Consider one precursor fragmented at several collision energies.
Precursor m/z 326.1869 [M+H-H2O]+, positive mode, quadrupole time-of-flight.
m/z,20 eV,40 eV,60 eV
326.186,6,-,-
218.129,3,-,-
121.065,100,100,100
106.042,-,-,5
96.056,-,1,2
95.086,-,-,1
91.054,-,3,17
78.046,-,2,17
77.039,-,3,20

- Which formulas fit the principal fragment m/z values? 121.065 C8H9O+; 91.054 C7H7+; 78.046 C6H6+; 77.039 C6H5+
- Molecular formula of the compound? C19H25N3O3
- Please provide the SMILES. Cc1noc(C)c1C(C)NC(=O)N1CCOC(Cc2ccccc2)C1
